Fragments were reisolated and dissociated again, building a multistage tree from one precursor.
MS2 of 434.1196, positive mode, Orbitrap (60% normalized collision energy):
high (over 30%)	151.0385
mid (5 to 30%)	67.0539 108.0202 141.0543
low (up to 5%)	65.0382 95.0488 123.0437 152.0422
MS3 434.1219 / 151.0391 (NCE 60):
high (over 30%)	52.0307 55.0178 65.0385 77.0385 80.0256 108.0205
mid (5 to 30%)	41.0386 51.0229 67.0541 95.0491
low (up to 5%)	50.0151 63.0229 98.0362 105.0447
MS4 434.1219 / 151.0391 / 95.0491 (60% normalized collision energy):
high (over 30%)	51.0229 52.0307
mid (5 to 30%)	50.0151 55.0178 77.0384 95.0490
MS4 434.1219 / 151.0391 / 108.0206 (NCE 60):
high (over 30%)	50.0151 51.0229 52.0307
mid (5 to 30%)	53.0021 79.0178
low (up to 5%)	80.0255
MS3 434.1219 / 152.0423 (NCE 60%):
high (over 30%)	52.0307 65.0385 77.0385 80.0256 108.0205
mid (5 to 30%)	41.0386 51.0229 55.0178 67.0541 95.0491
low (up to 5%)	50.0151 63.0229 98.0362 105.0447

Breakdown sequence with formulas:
C22H19F3NO5+, minus C14H12F3NO2 gives C8H7O3+, minus C2O2 gives C6H7O+
C22H19F3NO5+, minus C14H12F3NO2 gives C8H7O3+, minus C2H3O gives C6H4O2+
Identify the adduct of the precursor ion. [M+H]+
From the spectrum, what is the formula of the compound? C22H18F3NO5
Annotated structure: COc1cccc(Oc2ccc(C(F)(F)F)cc2NC(=O)c2ccc(O)c(OC)c2)c1
